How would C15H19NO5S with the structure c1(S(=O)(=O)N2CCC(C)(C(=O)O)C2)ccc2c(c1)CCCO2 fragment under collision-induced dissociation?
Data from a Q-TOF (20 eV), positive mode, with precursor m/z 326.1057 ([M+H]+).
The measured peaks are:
| mz | intensity (%) |
| ---: | ---: |
| 82.065 | 3 |
| 84.081 | 8 |
| 112.076 | 8 |
| 128.071 | 3 |
| 133.065 | 6 |
| 149.060 | 3 |
| 197.028 | 91 |
| 199.024 | 5 |
| 280.101 | 100 |
| 308.095 | 15 |
| 326.106 | 27 |
Collision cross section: 170.8
